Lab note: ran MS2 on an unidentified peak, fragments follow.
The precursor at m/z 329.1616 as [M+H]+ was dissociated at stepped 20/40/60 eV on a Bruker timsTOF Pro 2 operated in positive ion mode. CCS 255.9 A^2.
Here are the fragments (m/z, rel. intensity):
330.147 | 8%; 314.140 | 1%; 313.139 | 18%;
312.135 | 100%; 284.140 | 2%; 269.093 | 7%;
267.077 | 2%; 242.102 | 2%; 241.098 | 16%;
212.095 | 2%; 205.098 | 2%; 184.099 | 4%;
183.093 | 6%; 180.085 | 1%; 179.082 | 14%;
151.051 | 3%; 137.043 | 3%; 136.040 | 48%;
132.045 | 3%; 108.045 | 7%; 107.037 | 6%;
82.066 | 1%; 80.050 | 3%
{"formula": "C17H20N4O3", "smiles": "CN(C)C(=O)Cc1ccc(NC(=O)c2cc(C(N)=O)cn2C)cc1"}
